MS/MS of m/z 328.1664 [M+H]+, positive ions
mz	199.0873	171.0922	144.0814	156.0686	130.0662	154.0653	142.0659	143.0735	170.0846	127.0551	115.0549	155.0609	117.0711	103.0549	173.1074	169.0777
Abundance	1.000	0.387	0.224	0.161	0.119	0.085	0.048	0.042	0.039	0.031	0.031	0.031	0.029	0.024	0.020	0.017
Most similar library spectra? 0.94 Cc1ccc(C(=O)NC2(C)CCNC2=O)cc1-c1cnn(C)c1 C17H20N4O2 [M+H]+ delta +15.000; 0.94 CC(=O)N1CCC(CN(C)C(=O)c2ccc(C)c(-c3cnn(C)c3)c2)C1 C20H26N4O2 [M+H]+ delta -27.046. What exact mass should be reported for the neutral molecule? 327.1583. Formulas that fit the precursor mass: C9H23FN7O3P (+2.2 ppm), C18H21N3O3 (+2.5 ppm), C13H27F2N3S2 (-7.1 ppm); 36 CHNOPSFCl formulas within 10 ppm. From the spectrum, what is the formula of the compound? C18H21N3O3. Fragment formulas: 199.0873 C12H11N2O+; 171.0922 C11H11N2+; 156.0686 C10H8N2+; 154.0653 C11H8N+; 144.0814 C10H10N+; 143.0735 C10H9N+; 142.0659 C10H8N+; 130.0662 C9H8N+. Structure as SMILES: Cc1ccc(C(=O)NC2CCC(C(=O)O)C2)cc1-c1cnn(C)c1. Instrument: Bruker timsTOF Pro 2. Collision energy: 40 eV. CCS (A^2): 184.0.
